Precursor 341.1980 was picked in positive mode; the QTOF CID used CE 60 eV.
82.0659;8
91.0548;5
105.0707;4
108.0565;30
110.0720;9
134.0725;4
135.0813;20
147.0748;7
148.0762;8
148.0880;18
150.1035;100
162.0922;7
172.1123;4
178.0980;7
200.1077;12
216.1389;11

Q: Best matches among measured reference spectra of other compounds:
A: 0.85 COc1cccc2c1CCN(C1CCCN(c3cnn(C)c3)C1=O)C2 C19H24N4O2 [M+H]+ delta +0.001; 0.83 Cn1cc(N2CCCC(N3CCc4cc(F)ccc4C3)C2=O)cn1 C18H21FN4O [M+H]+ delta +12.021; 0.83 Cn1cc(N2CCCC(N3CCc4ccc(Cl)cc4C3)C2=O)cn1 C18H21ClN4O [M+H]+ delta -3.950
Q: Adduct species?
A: [M+H]+
Q: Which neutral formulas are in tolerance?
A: C14H27F3N4S (-0.4 ppm), C16H25FN4O3 (-1.0 ppm), C19H24N4O2 (+2.3 ppm), C19H32OS2 (+3.7 ppm), C13H26F2N4O4 (-4.4 ppm); 37 CHNOPSFCl formulas within 10 ppm
Q: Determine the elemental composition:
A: C19H24N4O2
Q: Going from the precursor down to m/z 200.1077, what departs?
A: C6H11N3O
Q: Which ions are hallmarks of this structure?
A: 91.0548 = benzyl/tropylium
Q: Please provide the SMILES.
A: COc1ccc2c(c1)CN(C1CCCN(c3cnn(C)c3)C1=O)CC2
